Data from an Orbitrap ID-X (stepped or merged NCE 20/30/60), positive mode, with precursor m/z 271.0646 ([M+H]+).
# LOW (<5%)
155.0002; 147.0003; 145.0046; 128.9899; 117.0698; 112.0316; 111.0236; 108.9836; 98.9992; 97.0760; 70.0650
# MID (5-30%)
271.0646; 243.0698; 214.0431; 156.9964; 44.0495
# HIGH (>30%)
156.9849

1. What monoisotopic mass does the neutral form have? 270.0571
2. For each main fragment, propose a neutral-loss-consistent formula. 243.0698 C11H13ClFN2O+; 214.0431 C10H10ClFNO+; 156.9849 C7H3ClFO+; 44.0495 C2H6N+
3. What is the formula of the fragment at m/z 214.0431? C10H10ClFNO+
4. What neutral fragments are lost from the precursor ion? CO (carbon monoxide) to 243.0698
5. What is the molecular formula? C12H12ClFN2O2
6. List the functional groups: amide; lactam; benzene ring; aryl fluoride; aryl chloride
7. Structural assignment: O=C1CN(C(=O)c2cccc(F)c2Cl)CCCN1
